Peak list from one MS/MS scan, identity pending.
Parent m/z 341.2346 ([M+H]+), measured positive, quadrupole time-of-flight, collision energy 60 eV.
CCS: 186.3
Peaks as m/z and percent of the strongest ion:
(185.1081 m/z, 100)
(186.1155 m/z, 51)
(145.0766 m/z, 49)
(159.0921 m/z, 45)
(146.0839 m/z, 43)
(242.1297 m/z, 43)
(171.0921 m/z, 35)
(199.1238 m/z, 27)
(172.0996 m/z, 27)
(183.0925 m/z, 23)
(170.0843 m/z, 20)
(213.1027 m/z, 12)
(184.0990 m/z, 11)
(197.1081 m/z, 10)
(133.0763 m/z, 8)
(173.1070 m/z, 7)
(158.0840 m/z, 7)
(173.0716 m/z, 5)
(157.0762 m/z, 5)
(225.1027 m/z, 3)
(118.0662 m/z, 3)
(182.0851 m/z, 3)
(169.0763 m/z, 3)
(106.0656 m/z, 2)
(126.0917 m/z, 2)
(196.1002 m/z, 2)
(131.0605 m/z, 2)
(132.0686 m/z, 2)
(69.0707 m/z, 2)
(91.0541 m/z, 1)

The [M+H]+ assignment implies a neutral mass of 341.2346 - 1.0073 = 340.2273 Da.
10 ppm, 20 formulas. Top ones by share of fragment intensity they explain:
C20H28N4O +3.0 ppm, 100%
C10H26F2N10O +4.1 ppm, 58%
C13H25FN10 +7.5 ppm, 52%
C20H28N4O was retained as the molecular formula: +3.0 ppm, RDBE 9, best fragment agreement.
Top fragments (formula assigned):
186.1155 C12H14N2+, loss of C8H15N2O
185.1081 C12H13N2+, loss of C8H16N2O
159.0921 C10H11N2+, loss of C10H18N2O
146.0839 C9H10N2+, loss of C11H19N2O
145.0766 C9H9N2+, loss of C11H20N2O
Product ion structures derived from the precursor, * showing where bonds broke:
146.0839 *C(*)c1nc2cc(C)ccc2[nH]1
145.0766 *C(*)c1nc2cc(C)ccc2[nH]1
Structure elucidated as Cc1ccc2[nH]c(C3CCCN(C(=O)N(C)C4CCCC4)C3)nc2c1; its formula is C20H28N4O.
A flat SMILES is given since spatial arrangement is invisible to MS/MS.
